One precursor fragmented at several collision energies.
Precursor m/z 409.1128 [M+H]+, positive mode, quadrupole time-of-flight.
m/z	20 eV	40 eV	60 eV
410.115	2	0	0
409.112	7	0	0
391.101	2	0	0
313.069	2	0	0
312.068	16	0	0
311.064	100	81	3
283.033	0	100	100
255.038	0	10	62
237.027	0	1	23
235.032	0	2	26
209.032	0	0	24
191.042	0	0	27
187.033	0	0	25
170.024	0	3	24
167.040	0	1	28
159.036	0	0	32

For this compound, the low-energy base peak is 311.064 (C14H10F3N2O3+) and the high-energy base peak is 283.033 (C12H6F3N2O3+).
FORMULA	C18H15F3N4O4
SMILES	CCOC(=O)c1cnn(-c2ccc(C(=O)NCc3ccon3)cc2)c1C(F)(F)F
